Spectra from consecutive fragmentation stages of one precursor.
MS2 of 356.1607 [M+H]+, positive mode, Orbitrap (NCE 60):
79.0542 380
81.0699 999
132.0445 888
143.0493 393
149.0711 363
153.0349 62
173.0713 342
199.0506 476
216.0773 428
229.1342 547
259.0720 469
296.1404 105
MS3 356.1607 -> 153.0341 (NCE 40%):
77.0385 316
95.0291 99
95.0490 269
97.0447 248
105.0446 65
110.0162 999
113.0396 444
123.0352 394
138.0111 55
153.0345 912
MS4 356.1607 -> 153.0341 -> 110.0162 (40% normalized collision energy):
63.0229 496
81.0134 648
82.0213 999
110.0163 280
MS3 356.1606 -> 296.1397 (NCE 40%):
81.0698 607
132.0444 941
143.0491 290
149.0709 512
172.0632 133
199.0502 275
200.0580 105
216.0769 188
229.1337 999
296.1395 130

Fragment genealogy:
C19H22N3O4+ -(C8H17N3O3)-> C11H5O+
C19H22N3O4+ -(C2H4O2)-> C17H18N3O2+
Formula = C19H21N3O4
Smiles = COC(=O)Cc1cc(=O)n(-c2ccc(C(=O)N3C4CCC3CC4)cc2)[nH]1
